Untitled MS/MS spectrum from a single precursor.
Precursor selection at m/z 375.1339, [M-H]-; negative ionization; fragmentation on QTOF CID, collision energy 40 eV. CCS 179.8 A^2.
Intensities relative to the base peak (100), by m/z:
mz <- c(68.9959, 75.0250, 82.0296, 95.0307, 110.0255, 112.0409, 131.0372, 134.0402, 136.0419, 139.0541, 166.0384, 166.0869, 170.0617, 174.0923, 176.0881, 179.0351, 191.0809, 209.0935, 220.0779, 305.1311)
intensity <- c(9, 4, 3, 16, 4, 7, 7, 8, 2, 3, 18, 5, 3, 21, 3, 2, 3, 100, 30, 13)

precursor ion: C17H19F4N2O3-
formula: C17H20F4N2O3
rdbe: 7
groups: amide, alcohol, benzene ring, pyrrolidine, trifluoromethyl, aryl fluoride
smiles: CC(C)C(NC(=O)c1ccccc1F)C(=O)N1CCC(O)(C(F)(F)F)C1
